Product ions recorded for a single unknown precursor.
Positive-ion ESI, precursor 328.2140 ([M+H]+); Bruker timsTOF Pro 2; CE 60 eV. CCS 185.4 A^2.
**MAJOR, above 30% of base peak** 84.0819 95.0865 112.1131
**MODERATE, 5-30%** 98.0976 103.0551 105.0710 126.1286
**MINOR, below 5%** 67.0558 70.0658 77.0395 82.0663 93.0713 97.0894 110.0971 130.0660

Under [M+H]+, neutral M equals 328.2140 - 1.0073 = 327.2067 Da.
Even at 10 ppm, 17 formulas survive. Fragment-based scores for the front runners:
C15H26FN5O2 -1.0 ppm, 98%
C18H25N5O +2.5 ppm, 99%
C16H30N3O2P -2.6 ppm, 98%
best_formula=C18H25N5O ppm_error=+2.5 rdbe=9
The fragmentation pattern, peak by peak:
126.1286 C8H16N+, loss of C10H10N4O
112.1131 C7H14N+, loss of C11H12N4O
98.0976 C6H12N+, loss of C12H14N4O
95.0865 C7H11+, loss of C11H15N5O
84.0819 C5H10N+, loss of C13H16N4O; tetrahydropyridinium (piperidine type)
Structural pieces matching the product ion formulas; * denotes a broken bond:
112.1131 *N1CCCCC1CC
98.0976 *CC1CCCCN1*
95.0865 *CCCCC(*)CC
84.0819 *C1CCCCN1*
The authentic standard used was 1-(2-ethylpiperidin-1-yl)-2-{5-[(2-methylphenyl)methyl]-2H-1,2,3,4-tetrazol-2-yl}ethan-1-one, C18H25N5O, SMILES CCC1CCCCN1C(=O)Cn1nnc(Cc2ccccc2C)n1.
